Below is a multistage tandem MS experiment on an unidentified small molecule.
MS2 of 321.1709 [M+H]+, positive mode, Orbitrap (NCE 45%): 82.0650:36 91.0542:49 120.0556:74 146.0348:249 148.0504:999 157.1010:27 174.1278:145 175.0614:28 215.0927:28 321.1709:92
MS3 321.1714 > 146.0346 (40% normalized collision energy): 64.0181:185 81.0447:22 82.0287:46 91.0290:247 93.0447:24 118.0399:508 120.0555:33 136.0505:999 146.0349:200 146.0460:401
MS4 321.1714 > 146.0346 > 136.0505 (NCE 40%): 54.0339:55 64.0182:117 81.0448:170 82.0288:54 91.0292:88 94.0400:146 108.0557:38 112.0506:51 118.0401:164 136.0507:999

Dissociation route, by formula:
C19H21N4O+ -(C12H17N)-> C7H4N3O+
{"formula": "C19H20N4O", "smiles": "CC1CN(C(=O)c2cnc3nc[nH]c3c2)CCC1c1ccccc1"}
